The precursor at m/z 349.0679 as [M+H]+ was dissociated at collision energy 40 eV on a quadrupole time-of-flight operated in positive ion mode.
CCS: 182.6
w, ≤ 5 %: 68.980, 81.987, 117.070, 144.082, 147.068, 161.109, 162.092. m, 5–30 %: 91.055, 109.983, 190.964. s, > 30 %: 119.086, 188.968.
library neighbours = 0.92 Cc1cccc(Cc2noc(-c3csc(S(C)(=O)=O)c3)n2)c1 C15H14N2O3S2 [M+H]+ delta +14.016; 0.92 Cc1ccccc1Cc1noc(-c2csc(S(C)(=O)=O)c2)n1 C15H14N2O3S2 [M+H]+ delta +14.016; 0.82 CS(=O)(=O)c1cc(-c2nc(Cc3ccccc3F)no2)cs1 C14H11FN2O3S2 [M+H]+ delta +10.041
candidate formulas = C16H16N2O3S2 (+1.1 ppm), C14H15F2O6P (+9.2 ppm), C11H20ClF2N2O2PS (-9.6 ppm); 125 CHNOPSFCl formulas within 10 ppm
formula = C16H16N2O3S2
precursor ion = C16H17N2O3S2+
fragments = 161.109 C10H13N2+; 119.086 C9H11+; 91.055 C7H7+; 81.987 C4H2S+
smiles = Cc1ccc(C)c(Cc2noc(-c3csc(S(C)(=O)=O)c3)n2)c1
